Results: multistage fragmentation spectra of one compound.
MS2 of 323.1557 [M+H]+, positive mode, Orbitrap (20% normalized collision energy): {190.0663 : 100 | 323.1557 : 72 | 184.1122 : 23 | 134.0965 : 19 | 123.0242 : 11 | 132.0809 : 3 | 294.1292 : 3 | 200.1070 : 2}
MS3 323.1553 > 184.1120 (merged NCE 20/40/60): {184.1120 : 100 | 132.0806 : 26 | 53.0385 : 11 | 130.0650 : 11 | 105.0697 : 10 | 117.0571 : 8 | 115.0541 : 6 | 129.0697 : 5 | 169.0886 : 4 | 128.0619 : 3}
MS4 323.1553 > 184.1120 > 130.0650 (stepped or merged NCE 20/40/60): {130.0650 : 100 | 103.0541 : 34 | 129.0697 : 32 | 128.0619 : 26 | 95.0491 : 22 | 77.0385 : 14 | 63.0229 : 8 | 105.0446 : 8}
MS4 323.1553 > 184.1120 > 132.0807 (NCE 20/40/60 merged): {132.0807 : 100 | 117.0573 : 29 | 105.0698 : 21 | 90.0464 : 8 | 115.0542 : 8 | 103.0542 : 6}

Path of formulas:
C20H20FN2O+ -(C7H6FNO)-> C13H14N+ -(C4H6)-> C9H8N+
C20H20FN2O+ -(C7H6FNO)-> C13H14N+ -(C4H4)-> C9H10N+
{"formula": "C20H19FN2O", "smiles": "O=C(NCC#CCN1CCc2ccccc2C1)c1cccc(F)c1"}
